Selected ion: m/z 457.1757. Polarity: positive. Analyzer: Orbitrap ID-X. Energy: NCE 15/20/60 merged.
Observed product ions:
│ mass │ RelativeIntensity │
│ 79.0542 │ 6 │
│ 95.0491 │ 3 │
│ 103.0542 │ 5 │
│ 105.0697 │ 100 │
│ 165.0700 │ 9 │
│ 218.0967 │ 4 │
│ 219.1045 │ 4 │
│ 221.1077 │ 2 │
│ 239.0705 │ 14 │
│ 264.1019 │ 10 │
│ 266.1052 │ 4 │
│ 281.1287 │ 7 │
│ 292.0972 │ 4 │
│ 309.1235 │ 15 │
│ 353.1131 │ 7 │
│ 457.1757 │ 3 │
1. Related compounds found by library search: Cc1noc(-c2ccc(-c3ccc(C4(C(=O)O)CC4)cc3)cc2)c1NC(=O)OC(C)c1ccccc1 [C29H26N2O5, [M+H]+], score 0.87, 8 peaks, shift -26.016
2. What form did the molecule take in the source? [M+H]+
3. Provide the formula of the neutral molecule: C27H24N2O5
4. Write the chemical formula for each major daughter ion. 309.1235 C18H17N2O3+, 264.1019 C17H14NO2+, 105.0697 C8H9+
5. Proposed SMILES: Cc1noc(-c2ccc(-c3ccc(CC(=O)O)cc3)cc2)c1NC(=O)OC(C)c1ccccc1
